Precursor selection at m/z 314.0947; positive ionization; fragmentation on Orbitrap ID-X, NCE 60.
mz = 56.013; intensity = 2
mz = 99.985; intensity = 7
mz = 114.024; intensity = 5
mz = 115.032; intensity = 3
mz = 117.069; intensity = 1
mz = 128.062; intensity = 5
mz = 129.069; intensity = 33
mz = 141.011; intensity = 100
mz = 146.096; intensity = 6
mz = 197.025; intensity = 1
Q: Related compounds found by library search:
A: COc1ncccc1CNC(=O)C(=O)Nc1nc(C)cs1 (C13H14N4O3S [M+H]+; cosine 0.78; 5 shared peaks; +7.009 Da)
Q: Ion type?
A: [M+H]+
Q: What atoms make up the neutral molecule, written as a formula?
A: C16H15N3O2S
Q: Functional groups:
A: imide; urea; benzene ring; pyrrolidine
Q: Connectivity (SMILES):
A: Cc1cc(N2C(=O)C3CCC(c4ccccc4)N3C2=O)sn1
